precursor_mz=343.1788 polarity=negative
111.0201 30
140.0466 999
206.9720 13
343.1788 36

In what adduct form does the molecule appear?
[M-H]-
Determine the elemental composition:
C18H24N4O3
Which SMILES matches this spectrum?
CCc1ccc(C(NC(=O)N2CC3(C2)NC(=O)NC3=O)C(C)C)cc1
Instrument:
Orbitrap ID-X
CE:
NCE 20%
